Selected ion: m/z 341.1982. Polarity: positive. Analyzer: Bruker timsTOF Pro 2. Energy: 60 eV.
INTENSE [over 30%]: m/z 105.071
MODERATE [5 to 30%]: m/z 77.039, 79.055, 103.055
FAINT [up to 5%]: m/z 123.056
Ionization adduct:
[M+H]+
Provide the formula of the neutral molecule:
C19H24N4O2
Precursor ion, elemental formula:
C19H25N4O2+
Which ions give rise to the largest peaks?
105.071 C8H9+; 103.055 C8H7+; 79.055 C6H7+; 77.039 C6H5+
What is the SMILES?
Cc1ccc(Cn2nc(C)c(C(=O)N3CCNC(=O)CC3)c2C)cc1
